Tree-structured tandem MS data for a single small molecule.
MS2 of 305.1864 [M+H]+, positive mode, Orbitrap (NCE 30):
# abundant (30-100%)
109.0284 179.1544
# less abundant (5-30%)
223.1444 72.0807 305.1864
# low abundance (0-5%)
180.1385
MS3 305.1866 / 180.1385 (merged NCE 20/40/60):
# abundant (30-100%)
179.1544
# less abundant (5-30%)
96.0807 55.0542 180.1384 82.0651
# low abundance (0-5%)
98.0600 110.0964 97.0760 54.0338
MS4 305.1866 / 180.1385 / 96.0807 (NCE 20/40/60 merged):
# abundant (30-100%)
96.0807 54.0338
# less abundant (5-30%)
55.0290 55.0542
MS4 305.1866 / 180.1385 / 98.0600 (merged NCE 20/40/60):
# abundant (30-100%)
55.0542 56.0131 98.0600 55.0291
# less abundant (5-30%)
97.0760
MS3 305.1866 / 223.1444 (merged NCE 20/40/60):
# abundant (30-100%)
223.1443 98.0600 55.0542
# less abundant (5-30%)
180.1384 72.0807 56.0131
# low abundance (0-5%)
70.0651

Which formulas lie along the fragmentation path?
C17H25N2O3+, minus C6H7NO2 gives C11H18NO+, minus C5H8O gives C6H10N+
C17H25N2O3+, minus C6H7NO2 gives C11H18NO+, minus C6H10 gives C5H8NO+
C17H25N2O3+, minus C5H6O gives C12H19N2O2+
FORMULA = C17H24N2O3
SMILES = Cc1occc1C(=O)N1CCC(CC(=O)N2CCCC2)CC1
